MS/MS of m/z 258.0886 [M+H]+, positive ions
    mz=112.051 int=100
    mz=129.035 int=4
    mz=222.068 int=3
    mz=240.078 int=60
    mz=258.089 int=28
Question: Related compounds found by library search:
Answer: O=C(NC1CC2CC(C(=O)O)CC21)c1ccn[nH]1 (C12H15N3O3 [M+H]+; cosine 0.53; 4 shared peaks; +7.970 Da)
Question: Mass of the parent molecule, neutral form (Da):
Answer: 257.0812
Question: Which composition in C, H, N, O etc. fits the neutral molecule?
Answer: C10H12FN3O4
Question: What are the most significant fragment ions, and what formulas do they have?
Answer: 240.078 C10H11FN3O3+; 129.035 C6H6FO2+; 112.051 C4H6N3O+
Question: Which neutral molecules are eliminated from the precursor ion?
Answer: H2O (water) to 240.078
Question: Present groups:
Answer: alcohol, pyrimidine
Question: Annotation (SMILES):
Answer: C1(O)C(O)C(CO)=C(F)C1n1ccc(N)nc1=O
Question: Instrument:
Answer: Orbitrap ID-X
Question: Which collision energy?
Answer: 15% (normalized)
